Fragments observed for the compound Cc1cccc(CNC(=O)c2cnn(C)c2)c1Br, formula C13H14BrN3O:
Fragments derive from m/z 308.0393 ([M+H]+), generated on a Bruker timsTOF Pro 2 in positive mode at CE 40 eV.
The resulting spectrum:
77.0393:3[C6H5+] 78.0475:3 103.0545:9[C8H7+] 104.0624:26[C8H8+] 109.0401:10[C5H5N2O+] 182.9812:100[C8H8Br+]
